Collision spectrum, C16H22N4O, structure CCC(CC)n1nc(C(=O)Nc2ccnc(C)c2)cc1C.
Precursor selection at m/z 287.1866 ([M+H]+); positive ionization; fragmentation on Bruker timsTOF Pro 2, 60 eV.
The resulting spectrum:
No. | Mass | rel_int
1 | 83.061 | 0.03
2 | 109.040 | 1.00
3 | 109.077 | 0.14
4 | 110.061 | 0.16
5 | 135.056 | 0.09
